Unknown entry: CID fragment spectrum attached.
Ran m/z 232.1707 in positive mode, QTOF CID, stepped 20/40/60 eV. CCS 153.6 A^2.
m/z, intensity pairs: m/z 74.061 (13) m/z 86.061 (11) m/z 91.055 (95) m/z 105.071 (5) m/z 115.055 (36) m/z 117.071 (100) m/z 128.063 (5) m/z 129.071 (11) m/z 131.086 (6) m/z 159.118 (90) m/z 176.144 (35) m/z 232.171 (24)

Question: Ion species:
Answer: [M+H-H2O]+
Question: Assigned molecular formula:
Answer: C15H23NO2
Question: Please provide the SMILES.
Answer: CCC(=O)NCC(C)(Cc1ccccc1)C(C)O
